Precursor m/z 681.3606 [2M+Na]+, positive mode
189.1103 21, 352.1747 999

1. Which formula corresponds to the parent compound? C17H23N5O2
2. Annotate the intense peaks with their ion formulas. 352.1747 C17H23N5NaO2+
3. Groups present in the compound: methoxy, urea, benzene ring
4. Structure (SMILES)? COc1cccc(CNC(=O)Nc2ncn(C3CCCCC3)n2)c1
5. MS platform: Bruker timsTOF Pro 2
6. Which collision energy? 20/40/60 eV combined
7. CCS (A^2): 272.6
